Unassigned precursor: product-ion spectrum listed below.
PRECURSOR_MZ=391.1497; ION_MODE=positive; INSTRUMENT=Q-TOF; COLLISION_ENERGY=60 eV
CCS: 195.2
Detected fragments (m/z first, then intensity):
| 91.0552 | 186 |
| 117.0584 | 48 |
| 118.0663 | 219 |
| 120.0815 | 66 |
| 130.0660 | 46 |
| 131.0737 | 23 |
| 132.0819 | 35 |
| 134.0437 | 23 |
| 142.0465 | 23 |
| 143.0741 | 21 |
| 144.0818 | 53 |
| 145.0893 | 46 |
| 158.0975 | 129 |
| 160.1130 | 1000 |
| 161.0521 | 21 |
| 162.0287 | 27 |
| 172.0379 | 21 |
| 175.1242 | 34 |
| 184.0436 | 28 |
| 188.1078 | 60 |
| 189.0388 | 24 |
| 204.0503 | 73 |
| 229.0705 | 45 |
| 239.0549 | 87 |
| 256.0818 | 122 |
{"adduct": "[M+H]+", "formula": "C18H17F3N6O", "smiles": "Cc1ccc(N2CCCC(Nc3cc(C(F)(F)F)nc4ncnn34)C2=O)cc1"}
